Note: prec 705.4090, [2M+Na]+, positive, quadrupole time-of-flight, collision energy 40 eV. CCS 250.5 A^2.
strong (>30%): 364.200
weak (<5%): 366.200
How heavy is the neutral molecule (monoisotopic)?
341.2103
What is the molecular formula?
C20H27N3O2
